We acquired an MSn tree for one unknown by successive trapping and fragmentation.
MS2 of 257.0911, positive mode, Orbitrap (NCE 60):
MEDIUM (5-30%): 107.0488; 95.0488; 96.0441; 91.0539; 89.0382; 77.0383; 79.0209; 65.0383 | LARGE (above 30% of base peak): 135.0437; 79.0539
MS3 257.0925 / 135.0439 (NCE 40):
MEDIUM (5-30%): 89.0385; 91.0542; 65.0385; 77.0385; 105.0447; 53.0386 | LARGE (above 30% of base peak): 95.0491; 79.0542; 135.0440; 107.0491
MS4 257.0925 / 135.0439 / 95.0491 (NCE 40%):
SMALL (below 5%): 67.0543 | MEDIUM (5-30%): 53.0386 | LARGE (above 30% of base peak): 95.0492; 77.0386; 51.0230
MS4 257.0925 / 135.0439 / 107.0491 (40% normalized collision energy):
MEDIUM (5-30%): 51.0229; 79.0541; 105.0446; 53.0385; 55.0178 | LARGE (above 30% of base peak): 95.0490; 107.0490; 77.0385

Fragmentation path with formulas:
C14H13N2O3+, minus C6H6N2O gives C8H7O2+, minus C2O gives C6H7O+
C14H13N2O3+, minus C6H6N2O gives C8H7O2+, minus CO gives C7H7O+
Adduct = [M+H]+
Formula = C14H12N2O3
Smiles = O=C(O)c1cccc(CNC(=O)c2ccccn2)c1
